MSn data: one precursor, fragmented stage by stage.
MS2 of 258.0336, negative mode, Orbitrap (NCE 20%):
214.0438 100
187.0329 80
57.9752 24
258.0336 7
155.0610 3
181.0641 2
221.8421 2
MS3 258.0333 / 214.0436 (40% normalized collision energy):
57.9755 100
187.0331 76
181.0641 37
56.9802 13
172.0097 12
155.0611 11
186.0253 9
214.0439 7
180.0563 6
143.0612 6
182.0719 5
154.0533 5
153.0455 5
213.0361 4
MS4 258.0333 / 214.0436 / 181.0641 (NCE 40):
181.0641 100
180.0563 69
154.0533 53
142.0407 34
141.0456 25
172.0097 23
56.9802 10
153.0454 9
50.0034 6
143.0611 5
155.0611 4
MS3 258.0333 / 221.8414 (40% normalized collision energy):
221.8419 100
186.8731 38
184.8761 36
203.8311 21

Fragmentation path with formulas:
C12H8N3O2S-, minus CO2 gives C11H8N3S-, minus HS gives C11H7N3-
Question: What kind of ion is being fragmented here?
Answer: [M-H]-
Question: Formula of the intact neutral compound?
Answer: C12H9N3O2S
Question: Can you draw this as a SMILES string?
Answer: O=C([O-])C[n+]1c(-c2cscn2)[nH]c2ccccc21
